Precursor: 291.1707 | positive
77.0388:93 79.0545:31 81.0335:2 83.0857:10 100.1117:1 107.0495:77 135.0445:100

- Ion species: [M+H]+
- Monoisotopic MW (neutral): 290.1630
- Elemental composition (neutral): C16H22N2O3
- Give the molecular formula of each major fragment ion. 135.0445 C8H7O2+, 107.0495 C7H7O+, 83.0857 C6H11+, 79.0545 C6H7+, 77.0388 C6H5+
- Proposed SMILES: Cc1ccc(O)c(C(=O)NCC(=O)NC2CCCCC2)c1
- Instrument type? Bruker timsTOF Pro 2
- Energy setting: 60 eV
- Collision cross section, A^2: 176.0
